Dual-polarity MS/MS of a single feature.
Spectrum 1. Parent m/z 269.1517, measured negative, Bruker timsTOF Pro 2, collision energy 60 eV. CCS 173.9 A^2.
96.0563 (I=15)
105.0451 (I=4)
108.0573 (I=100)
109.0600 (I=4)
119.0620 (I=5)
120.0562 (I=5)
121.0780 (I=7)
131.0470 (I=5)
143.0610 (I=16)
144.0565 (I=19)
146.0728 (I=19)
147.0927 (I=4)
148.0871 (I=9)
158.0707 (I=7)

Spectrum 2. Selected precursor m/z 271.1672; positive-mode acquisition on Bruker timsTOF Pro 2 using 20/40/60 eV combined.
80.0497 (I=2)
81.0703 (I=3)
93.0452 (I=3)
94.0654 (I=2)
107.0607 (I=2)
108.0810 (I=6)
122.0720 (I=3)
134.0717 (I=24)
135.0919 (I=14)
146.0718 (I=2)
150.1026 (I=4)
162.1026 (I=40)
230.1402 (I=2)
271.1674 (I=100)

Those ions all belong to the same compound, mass 270.1590 from 269.1517 as [M-H]-; 270.1599 from 271.1672 as [M+H]+.
formula: C14H18N6
fragments: from the [M+H]+ precursor, 162.1026 C9H12N3+, 150.1026 C8H12N3+, 135.0919 C8H11N2+, 134.0717 C7H8N3+, 122.0720 C6H8N3+
smiles: Cc1nc(C2CN(c3ncnc4c3CCCC4)C2)n[nH]1
